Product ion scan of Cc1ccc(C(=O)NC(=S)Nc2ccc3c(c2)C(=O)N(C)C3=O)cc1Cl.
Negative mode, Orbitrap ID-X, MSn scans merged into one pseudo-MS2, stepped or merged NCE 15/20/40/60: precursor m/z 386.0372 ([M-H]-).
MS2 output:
(327.0523 17.0%)
(201.0296 8.3%)
(200.0456 8.7%)
(185.0222 2.7%)
(175.0504 63.6%) C9H7N2O2-
(168.0209 73.6%)
(160.0271 39.9%)
(57.9750 7.8%) CNS-
(41.9982 100.0%) CNO-
